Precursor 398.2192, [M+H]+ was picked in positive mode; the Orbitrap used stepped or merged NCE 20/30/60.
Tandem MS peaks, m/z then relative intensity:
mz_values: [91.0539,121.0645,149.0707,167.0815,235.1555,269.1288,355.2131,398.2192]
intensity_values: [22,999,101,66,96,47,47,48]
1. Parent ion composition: C21H28N5O3+
2. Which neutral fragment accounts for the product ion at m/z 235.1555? C9H9NO2
3. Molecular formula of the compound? C21H27N5O3
4. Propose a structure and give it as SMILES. c1(C(=O)N2CCN(C(=O)NCc3ccc(OC)cc3)CC2)cc2n(n1)CCCC2
